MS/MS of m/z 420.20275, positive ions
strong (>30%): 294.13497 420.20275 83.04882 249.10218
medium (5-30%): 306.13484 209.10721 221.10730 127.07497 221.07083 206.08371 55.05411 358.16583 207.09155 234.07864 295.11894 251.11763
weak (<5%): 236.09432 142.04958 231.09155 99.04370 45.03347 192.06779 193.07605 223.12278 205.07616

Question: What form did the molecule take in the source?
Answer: [M+H]+
Question: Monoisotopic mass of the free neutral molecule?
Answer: 419.1957
Question: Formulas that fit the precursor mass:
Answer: C15H35ClFN5OS2 (-0.2 ppm), C23H25N5O3 (-0.6 ppm), C15H29N7O5S (+0.9 ppm), C12H27F2N7O7 (+3.5 ppm), C16H30FN7OS2 (+4.2 ppm); 53 CHNOPSFCl formulas within 5 ppm
Question: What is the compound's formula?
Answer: C23H25N5O3
Question: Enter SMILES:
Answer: CCc1ccc(-n2nnc(C(=O)N3CCC4(CC3)OCCO4)c2-c2cccnc2)cc1
Question: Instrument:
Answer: Orbitrap ID-X
Question: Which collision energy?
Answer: stepped or merged NCE 15/20/60
